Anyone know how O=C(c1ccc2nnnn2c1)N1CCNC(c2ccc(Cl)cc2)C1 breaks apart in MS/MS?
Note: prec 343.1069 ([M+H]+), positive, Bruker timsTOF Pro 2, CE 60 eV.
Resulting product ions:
mz	height (%)
64.019	23
91.029	76
102.046	11
103.055	23
115.055	9
117.058	8
118.041	17
118.066	9
119.025	100
119.074	14
125.015	20
130.066	38
144.082	8
192.069	26
